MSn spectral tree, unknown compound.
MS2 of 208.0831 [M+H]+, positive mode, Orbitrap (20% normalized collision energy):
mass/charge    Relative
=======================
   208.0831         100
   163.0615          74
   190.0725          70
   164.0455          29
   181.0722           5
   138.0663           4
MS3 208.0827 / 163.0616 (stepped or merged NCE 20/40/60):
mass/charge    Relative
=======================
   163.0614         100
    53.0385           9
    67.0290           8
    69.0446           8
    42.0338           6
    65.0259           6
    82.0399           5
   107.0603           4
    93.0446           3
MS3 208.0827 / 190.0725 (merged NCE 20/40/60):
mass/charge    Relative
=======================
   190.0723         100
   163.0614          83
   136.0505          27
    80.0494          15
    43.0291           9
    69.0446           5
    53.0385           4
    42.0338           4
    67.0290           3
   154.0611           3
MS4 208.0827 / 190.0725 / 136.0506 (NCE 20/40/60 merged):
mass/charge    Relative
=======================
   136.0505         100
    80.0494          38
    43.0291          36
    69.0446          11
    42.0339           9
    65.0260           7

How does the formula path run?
C8H10N5O2+, minus CH3NO gives C7H7N4O+
C8H10N5O2+, minus H2O gives C8H8N5O+, minus C2H2N2 gives C6H6N3O+
formula	C8H9N5O2
smiles	c1(C)nn(C)c(-n2cncn2)c1C(=O)O
name	1,3-dimethyl-5-(1H-1,2,4-triazol-1-yl)-1H-pyrazole-4-carboxylic acid
